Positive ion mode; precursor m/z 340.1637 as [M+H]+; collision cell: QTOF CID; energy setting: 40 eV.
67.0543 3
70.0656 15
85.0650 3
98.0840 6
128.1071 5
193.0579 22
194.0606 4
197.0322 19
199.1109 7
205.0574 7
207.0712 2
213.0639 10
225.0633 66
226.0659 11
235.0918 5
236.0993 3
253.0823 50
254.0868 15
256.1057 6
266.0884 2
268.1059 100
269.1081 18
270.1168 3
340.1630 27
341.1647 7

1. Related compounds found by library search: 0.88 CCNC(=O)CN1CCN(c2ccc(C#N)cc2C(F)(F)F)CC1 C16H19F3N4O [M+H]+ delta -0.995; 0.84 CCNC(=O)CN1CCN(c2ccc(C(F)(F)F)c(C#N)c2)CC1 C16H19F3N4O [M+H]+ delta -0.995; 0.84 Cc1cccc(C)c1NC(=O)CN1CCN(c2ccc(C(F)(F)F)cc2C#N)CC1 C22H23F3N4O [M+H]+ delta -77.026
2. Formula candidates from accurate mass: C17H20F3N3O (+1.7 ppm), C15H17N9O (+2.4 ppm), C7H18F5N9O (+2.9 ppm), C19H21N3O3 (-5.5 ppm), C10H17F4N9 (+6.2 ppm); 41 CHNOPSFCl formulas within 10 ppm
3. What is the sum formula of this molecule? C17H20F3N3O
4. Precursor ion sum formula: C17H21F3N3O+
5. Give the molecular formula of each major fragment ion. 268.1059 C13H13F3N3+, 256.1057 C12H13F3N3+, 225.0633 C11H8F3N2+, 213.0639 C10H8F3N2+, 205.0574 C11H7F2N2+, 197.0322 C9H4F3N2+, 98.0840 C5H10N2+, 70.0656 C4H8N+
6. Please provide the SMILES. N#Cc1cc(N2CCN(CC3CCOC3)CC2)ccc1C(F)(F)F
